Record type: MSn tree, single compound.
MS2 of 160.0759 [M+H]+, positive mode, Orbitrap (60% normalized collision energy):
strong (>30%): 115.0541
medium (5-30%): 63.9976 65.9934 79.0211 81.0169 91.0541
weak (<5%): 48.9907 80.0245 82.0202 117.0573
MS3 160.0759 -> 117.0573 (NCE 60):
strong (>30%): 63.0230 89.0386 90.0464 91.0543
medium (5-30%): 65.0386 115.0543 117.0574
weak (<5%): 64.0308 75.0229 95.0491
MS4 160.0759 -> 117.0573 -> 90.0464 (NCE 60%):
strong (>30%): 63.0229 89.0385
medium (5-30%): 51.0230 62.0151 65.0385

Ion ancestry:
C10H10NO+ -(C2H3O)-> C8H7N+ -(CHN)-> C7H6+
Formula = C10H9NO
Class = Benzenoids > Indanes > Indanones
Name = Drinidene
Smiles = NC=C1Cc2ccccc2C1=O
